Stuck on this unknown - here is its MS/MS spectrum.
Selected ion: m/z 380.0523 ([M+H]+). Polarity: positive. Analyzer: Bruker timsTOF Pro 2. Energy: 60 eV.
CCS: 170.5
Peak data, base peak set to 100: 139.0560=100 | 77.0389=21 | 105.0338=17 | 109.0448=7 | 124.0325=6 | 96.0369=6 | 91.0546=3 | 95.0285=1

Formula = C18H15ClFNO3S
Smiles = COc1ccc(CS(=O)Cc2coc(-c3ccccc3Cl)n2)cc1F
Name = 2-(2-chlorophenyl)-4-{[(3-fluoro-4-methoxyphenyl)methanesulfinyl]methyl}-1,3-oxazole
